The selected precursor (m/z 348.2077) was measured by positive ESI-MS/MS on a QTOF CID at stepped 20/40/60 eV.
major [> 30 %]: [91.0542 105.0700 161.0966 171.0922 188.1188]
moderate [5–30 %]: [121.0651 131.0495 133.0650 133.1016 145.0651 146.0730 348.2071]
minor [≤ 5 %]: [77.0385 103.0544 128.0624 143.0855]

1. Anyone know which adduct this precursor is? [M+H]+
2. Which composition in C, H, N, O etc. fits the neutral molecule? C22H25N3O
3. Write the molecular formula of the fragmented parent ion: C22H26N3O+
4. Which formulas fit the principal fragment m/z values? 188.1188 C11H14N3+, 171.0922 C11H11N2+, 161.0966 C11H13O+, 146.0730 C8H8N3+, 133.1016 C10H13+, 121.0651 C8H9O+, 105.0700 C8H9+, 91.0542 C7H7+
5. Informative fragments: 91.0542 = benzyl/tropylium
6. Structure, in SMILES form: Cc1cccc2c1OCCCC2NCc1nccn1Cc1ccccc1
